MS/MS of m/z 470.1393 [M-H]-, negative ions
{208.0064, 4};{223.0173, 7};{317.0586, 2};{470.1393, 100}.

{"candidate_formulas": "C23H25N3O6S (+0.4 ppm), C14H33ClF2N5O2PS2 (-0.9 ppm), C22H23FN5O4P (-1.3 ppm), C25H30NO2PS2 (+2.2 ppm), C18H20F3N7O5 (-2.6 ppm); 146 CHNOPSFCl formulas within 5 ppm", "formula": "C23H25N3O6S", "fragments": "223.0173 C9H7N2O3S-, 208.0064 C9H6NO3S-", "smiles": "COc1ccc(NC(=O)C2CCN(S(=O)(=O)c3ccc4[nH]c(=O)ccc4c3)CC2)c(OC)c1", "instrument": "Orbitrap ID-X", "collision_energy": "NCE 20%"}
